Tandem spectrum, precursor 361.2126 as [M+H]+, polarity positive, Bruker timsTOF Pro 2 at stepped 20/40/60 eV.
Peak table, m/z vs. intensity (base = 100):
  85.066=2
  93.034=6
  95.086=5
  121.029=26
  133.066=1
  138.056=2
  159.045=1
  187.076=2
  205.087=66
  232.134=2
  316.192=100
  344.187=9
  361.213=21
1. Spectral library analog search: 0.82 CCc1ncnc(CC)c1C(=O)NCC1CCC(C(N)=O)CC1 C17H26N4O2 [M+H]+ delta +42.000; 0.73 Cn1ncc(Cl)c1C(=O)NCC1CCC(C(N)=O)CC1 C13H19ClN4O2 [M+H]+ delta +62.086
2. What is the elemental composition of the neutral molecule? C20H28N2O4
3. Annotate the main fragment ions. 316.192 C19H26NO3+, 205.087 C12H13O3+, 121.029 C7H5O2+
4. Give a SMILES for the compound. NC(=O)C1CCC(CNC(=O)c2cccc(OCC3CCCO3)c2)CC1
